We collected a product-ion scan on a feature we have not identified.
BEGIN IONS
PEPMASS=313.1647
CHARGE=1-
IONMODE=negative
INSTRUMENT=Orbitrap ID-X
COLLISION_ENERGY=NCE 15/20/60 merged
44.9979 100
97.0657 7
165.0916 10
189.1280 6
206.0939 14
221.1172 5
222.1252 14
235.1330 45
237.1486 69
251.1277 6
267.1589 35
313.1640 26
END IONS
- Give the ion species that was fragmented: [M+HCOO]-
- formula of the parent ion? C16H25O6-
- What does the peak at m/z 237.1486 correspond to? C14H21O3-
- Top-ranked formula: C15H24O4
- RDB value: 4
- Class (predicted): Organic oxygen compounds > Organooxygen compounds > Carbonyl compounds
- Key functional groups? ketone; alcohol
- Proposed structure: CC1=CC(=O)C2C(C)(C)C(O)CCC2(C)C1(O)CO
- Any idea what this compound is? Ustusol a
